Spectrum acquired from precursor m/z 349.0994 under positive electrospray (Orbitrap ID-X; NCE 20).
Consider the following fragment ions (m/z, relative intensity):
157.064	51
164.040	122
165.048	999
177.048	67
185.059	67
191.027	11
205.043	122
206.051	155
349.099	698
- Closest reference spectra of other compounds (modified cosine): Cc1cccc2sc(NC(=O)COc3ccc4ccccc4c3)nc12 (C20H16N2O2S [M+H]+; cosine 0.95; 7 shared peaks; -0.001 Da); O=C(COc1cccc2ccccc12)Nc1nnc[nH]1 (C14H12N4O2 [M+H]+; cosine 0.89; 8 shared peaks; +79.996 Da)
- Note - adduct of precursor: [M+H]+
- Formula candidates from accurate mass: C13H26Cl2O4S (-2.2 ppm), C12H12N8O5 (-2.7 ppm), C20H13FN2O3 (+3.2 ppm), C20H16N2O2S (-3.2 ppm), C17H18Cl2N4 (+3.7 ppm); 59 CHNOPSFCl formulas within 5 ppm
- Elemental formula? C20H16N2O2S
- RDBE: 14
- Assigned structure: Cc1ccc2nc(NC(=O)COc3cccc4ccccc34)sc2c1
- Identify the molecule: N-(6-methyl-1,3-benzothiazol-2-yl)-2-(1-naphthyloxy)acetamide
